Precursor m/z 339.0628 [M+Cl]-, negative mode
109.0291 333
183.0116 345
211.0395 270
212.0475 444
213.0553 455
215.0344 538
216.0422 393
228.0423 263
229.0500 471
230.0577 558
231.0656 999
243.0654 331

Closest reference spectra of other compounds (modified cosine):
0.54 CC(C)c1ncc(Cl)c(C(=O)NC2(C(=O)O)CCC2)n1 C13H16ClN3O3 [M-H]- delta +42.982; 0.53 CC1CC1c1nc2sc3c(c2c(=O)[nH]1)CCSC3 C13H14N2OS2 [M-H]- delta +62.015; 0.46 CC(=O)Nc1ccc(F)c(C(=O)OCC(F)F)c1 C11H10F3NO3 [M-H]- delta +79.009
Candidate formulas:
C11H17ClN4O4 (-1.4 ppm), C9H21FN2O4S2 (+2.4 ppm), C14H18F2O3S (-3.5 ppm), C16H16O6 (-4.2 ppm); 28 CHNOPSFCl formulas within 5 ppm
Identify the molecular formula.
C16H16O6
Which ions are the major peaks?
231.0656 C13H11O4-, 230.0577 C13H10O4-, 215.0344 C12H7O4-
From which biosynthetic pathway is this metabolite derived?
Shikimates and Phenylpropanoids / Isoflavonoids
Annotated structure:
OCC1(O)COc2cc(O)ccc2-c2cc(O)c(O)cc2C1
Can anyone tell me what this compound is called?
(R)-7-(Hydroxymethyl)-7,8-dihydro-6H-dibenzo[b,d]oxocine-3,7,10,11-tetraol
MS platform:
Orbitrap ID-X
Energy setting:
NCE 60
